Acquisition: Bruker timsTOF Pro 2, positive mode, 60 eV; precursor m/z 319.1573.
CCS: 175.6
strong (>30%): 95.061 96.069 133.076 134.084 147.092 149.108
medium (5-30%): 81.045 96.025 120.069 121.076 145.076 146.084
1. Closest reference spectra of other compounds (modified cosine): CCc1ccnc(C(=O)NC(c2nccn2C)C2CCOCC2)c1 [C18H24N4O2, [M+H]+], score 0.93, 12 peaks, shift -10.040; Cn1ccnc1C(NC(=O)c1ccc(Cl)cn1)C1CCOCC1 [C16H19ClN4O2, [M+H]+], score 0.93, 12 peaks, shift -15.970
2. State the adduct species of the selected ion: [M+H]+
3. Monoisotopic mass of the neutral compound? 318.1492
4. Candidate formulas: C16H19FN4O2 (+2.6 ppm), C15H24ClFN2O2 (-3.2 ppm), C10H21F3N4O4 (-4.6 ppm), C14H27N2O2PS (-9.6 ppm); 36 CHNOPSFCl formulas within 10 ppm
5. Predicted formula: C16H19FN4O2
6. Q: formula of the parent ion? C16H20FN4O2+
7. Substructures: amide, pyridine, imidazole, aryl fluoride
8. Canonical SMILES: c1(F)ccc(C(=O)NC(c2nccn2C)C2CCOCC2)nc1
